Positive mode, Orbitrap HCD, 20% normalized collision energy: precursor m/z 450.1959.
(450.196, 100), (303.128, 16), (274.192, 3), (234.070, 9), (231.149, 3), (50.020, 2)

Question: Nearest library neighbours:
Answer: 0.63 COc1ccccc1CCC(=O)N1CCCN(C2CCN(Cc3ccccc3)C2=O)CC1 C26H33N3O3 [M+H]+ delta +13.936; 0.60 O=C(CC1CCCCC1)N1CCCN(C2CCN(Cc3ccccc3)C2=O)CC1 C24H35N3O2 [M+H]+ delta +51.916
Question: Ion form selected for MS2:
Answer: [M+H]+
Question: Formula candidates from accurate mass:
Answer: C24H27N5O2S (+0.2 ppm), C21H31ClF3N3S (+1.5 ppm), C12H27F3N9O4P (+2.3 ppm), C13H30ClF2N9O2S (-3.0 ppm), C15H27N7O9 (+3.6 ppm); 84 CHNOPSFCl formulas within 5 ppm
Question: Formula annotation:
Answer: C24H27N5O2S
Question: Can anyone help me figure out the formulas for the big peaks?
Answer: 303.128 C15H19N4OS+; 274.192 C16H24N3O+; 234.070 C11H12N3OS+; 231.149 C14H19N2O+
Question: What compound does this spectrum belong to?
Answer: 1-BENZYL-3-{4-[3-(THIOPHEN-2-YL)-1H-PYRAZOLE-5-CARBONYL]-1,4-DIAZEPAN-1-YL}PYRROLIDIN-2-ONE
Question: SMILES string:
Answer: O=C(c1cc(-c2cccs2)[nH]n1)N1CCCN(C2CCN(Cc3ccccc3)C2=O)CC1
